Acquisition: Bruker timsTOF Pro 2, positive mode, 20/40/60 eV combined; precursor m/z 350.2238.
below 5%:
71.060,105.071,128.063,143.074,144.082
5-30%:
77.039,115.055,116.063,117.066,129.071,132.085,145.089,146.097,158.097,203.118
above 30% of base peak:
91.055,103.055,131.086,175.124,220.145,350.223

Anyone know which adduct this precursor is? [M+H]+
Write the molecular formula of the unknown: C22H27N3O
Functional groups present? amide, primary amine, tertiary amine, benzene ring, pyrrolidine
In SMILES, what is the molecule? c1(C2(NC(=O)CN3CC(N)C(c4ccccc4)C3)CCC2)ccccc1
